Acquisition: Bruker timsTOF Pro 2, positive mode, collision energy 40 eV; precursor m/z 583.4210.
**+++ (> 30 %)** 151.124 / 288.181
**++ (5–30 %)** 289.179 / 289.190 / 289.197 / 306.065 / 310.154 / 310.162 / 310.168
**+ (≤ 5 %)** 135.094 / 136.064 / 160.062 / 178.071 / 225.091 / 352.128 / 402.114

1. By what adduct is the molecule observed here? [2M+H]+
2. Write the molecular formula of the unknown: C15H25N5O
3. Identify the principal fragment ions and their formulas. 151.124 C9H15N2+
4. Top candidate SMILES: CCc1nn(C)c(CC)c1CNc1nnc(C(C)(C)C)o1
